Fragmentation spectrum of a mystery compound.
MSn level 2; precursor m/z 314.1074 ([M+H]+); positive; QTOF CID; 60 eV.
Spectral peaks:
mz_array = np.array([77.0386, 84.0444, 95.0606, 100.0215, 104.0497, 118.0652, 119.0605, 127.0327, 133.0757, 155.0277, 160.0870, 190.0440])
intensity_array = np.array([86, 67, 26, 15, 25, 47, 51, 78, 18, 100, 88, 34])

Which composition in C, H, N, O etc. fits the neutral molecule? C15H15N5OS. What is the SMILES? Cc1cc(O)nc(CSc2nnc(-c3ccccc3)n2C)n1.
